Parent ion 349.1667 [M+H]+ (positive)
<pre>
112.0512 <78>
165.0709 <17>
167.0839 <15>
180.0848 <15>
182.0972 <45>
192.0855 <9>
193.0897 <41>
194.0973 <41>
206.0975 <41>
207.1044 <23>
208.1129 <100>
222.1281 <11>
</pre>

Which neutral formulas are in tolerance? C13H25F4N2O2P (+1.3 ppm), C20H20N4O2 (+2.3 ppm), C11H27F2N4O2PS (+9.7 ppm); 61 CHNOPSFCl formulas within 10 ppm. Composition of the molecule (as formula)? C20H20N4O2. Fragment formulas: 208.1129 C15H14N+; 207.1044 C15H13N+; 206.0975 C15H12N+; 194.0973 C14H12N+; 193.0897 C14H11N+; 182.0972 C13H12N+; 165.0709 C13H9+; 112.0512 C4H6N3O+. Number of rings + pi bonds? 13. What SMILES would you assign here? Cn1cnn(CC(=O)N2CCCc3cc(-c4ccccc4)ccc32)c1=O. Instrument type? Bruker timsTOF Pro 2. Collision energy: 60 eV. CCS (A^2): 187.6.
